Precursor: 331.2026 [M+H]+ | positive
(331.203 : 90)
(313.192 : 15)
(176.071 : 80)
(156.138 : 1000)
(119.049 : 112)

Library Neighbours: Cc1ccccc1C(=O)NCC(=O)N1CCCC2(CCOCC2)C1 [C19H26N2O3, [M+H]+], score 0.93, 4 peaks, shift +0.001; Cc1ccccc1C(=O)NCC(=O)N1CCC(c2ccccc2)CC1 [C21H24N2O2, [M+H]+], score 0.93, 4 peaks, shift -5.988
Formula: C19H26N2O3
Fragments: 176.071 C10H10NO2+; 156.138 C9H18NO+; 119.049 C8H7O+
Smiles: Cc1ccccc1C(=O)NCC(=O)N1CCC(C2CCOCC2)C1
Instrument: Orbitrap ID-X
Collision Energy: NCE 15
